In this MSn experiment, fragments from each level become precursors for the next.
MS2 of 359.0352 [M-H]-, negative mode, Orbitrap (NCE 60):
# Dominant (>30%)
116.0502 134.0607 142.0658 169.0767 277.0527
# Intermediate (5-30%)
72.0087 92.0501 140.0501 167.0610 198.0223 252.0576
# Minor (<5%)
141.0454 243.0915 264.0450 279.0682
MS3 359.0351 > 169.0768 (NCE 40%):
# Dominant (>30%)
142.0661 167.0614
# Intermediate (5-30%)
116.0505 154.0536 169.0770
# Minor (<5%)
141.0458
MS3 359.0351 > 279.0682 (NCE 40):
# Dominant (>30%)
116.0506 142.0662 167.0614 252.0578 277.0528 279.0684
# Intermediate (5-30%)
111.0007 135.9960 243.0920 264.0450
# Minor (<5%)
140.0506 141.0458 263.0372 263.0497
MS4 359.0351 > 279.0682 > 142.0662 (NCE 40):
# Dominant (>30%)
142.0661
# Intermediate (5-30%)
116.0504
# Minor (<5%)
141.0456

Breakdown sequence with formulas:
C18H13Cl2N2O2- -(C7H4Cl2O2)-> C11H9N2-
C18H13Cl2N2O2- -(CHClO2)-> C17H12ClN2- -(C7H4ClN)-> C10H8N-
formula	C18H14Cl2N2O2
class	Alkaloids and derivatives / Harmala alkaloids
name	GNF-Pf-4188
smiles	O=C(O)C1Cc2c([nH]c3ccccc23)C(c2ccc(Cl)cc2Cl)N1
